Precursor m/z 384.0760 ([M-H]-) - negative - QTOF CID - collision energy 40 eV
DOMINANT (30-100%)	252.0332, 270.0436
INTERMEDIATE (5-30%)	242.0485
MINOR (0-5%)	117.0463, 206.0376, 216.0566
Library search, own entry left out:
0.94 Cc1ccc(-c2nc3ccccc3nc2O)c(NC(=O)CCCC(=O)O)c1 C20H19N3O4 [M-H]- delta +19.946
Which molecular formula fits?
C19H16ClN3O4
In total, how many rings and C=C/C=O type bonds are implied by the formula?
13
Assigned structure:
O=C(O)CCCC(=O)Nc1cc(Cl)ccc1-c1nc2ccccc2nc1O
